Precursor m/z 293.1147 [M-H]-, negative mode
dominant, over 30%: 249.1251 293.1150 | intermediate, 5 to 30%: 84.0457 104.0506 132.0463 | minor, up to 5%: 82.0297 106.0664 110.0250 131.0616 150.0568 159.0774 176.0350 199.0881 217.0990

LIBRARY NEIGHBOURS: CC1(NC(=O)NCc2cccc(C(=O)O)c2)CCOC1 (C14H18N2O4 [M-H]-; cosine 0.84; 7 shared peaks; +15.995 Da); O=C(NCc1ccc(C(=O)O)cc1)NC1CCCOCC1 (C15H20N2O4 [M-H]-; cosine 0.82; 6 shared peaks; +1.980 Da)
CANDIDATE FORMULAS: C10H14F4N6 (+1.3 ppm), C14H18N2O5 (+1.4 ppm), C15H22N2S2 (-1.6 ppm), C17H17F3O (-4.0 ppm); 30 CHNOPSFCl formulas within 10 ppm
FORMULA: C14H18N2O5
SMILES: COC1COCC1NC(=O)NCc1ccc(C(=O)O)cc1
INSTRUMENT: Bruker timsTOF Pro 2
COLLISION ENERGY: 20 eV
CCS: 173.0
